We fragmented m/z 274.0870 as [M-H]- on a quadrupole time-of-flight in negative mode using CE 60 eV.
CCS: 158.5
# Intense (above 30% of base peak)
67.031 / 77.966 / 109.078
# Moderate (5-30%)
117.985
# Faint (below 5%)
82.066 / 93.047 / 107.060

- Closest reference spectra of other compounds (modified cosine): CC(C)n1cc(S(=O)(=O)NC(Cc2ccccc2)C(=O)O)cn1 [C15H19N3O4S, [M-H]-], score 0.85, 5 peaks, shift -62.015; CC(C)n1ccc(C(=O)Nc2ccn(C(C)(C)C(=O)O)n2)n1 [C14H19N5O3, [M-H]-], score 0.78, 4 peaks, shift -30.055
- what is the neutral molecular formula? C10H17N3O4S
- Lost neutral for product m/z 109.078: C4H7NO4S
- Which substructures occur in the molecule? carboxylic acid; sulfonamide; pyrazole
- Putative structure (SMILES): N(C(C)(C)C(=O)O)S(=O)(=O)c1cnn(C(C)C)c1
